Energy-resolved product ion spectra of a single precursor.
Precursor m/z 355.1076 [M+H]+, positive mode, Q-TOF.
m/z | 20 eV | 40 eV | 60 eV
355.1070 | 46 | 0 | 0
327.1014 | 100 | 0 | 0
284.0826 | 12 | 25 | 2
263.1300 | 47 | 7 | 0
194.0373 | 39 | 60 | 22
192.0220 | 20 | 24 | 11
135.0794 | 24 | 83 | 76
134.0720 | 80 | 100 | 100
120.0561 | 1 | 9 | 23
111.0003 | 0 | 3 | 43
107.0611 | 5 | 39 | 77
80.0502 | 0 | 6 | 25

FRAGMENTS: 134.0720 C7H8N3+, 120.0561 C6H6N3+, 111.0003 C6H4Cl+, 107.0611 C6H7N2+
FORMULA: C17H15ClN6O
SMILES: C1CN(C(=O)c2nnn(-c3cccc(Cl)c3)c2C)Cc2ncncc21
